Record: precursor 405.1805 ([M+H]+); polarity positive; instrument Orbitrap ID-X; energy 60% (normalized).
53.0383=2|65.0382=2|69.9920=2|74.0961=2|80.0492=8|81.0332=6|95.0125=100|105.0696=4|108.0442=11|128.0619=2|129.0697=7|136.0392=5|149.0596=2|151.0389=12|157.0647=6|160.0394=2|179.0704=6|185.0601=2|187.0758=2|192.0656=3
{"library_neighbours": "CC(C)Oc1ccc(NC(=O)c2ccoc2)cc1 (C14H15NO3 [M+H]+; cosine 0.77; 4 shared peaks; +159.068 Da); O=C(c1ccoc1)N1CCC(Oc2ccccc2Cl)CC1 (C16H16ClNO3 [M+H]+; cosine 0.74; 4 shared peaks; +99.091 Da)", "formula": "C24H24N2O4", "smiles": "CCOc1ccc(C(CNC(=O)c2ccco2)c2c[nH]c3ccccc23)cc1OC"}
